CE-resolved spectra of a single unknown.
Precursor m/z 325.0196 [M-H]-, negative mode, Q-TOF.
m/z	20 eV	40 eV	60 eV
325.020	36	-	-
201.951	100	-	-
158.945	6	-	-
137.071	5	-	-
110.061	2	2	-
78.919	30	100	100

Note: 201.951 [C6H5BrNO2-] is the top peak at low CE, replaced by 78.919 [Br-] once the energy is high.
Q: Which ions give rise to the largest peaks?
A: 201.951 C6H5BrNO2-, 78.919 Br-
Q: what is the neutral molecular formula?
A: C13H15BrN2O3
Q: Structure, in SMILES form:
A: CCc1noc(C)c1CNC(=O)c1cc(C)c(Br)o1
